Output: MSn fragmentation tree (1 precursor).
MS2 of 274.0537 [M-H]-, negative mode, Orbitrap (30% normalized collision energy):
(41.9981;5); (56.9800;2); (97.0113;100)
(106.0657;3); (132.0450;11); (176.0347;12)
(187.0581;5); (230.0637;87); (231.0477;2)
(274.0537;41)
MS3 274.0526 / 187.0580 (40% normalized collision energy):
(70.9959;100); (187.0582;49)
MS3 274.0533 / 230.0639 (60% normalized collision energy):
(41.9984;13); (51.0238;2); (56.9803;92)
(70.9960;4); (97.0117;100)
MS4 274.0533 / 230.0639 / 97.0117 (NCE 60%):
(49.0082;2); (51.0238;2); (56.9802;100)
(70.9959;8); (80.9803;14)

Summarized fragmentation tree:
C14H12NO3S-, minus CO2 gives C13H12NOS-, minus C8H7NO gives C5H5S-
Determine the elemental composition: C14H13NO3S
What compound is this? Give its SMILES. Cc1cc(NC(=O)c2cscc2C)ccc1C(=O)O
